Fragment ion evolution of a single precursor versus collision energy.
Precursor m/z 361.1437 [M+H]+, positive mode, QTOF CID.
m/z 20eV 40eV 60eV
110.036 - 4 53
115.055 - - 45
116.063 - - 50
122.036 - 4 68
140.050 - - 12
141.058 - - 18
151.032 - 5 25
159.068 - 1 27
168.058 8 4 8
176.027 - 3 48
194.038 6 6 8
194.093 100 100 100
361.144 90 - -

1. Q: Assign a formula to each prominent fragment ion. 194.093 C9H12N3O2+, 176.027 C10H7ClN+, 151.032 C9H8Cl+, 141.058 C10H7N+, 140.050 C10H6N+, 116.063 C9H8+, 115.055 C9H7+
2. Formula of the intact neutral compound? C18H21ClN4O2
3. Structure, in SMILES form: O=C(Nc1ccnn1CC1CCOC1)N1CCc2c(Cl)cccc2C1
